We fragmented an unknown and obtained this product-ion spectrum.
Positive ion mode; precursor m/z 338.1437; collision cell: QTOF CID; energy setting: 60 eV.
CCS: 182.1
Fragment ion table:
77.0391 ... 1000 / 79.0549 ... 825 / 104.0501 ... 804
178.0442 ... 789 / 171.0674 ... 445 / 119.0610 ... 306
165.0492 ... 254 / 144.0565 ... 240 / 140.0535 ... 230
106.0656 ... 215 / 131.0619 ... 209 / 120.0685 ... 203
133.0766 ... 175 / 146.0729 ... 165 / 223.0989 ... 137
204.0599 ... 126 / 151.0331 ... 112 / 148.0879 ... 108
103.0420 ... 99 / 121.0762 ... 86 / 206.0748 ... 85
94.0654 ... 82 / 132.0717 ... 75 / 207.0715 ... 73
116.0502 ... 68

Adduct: [M+H]+
Neutral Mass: 337.1361
Precursor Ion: C18H20N5S+
Fragments: 178.0442 C8H8N3S+, 165.0492 C8H9N2S+, 144.0565 C8H6N3+, 131.0619 C8H7N2+, 119.0610 C7H7N2+, 104.0501 C7H6N+, 79.0549 C6H7+, 77.0391 C6H5+
Diagnostic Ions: 77.0391 = phenyl
Formula: C18H19N5S
Rdbe: 12
Groups: benzene ring, pyrimidine
Smiles: CCn1c(Sc2ncnc3c2CCCC3)nnc1-c1ccccc1
Name: 4-[(4-ethyl-5-phenyl-4H-1,2,4-triazol-3-yl)sulfanyl]-5,6,7,8-tetrahydroquinazoline
